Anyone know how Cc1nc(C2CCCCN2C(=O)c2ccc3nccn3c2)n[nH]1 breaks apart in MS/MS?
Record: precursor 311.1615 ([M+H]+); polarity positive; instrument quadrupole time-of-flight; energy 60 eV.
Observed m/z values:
78.034 : 29 / 90.034 : 14 / 95.060 : 14 / 117.045 : 100 / 118.053 : 73 / 119.061 : 86 / 132.071 : 15 / 137.083 : 10 / 145.040 : 32 / 147.055 : 24 / 157.064 : 24 / 240.114 : 17
Ion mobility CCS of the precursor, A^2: 177.6
